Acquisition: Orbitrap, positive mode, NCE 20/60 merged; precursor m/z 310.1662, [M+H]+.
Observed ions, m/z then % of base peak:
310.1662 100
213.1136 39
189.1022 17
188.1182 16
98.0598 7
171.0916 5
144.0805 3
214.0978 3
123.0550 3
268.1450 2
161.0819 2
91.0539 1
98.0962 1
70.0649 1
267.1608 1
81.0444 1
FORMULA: C17H19N5O
SMILES: Cc1cc(C)c2nc(Nc3nc(=O)c(C)c(C)[nH]3)nc(C)c2c1
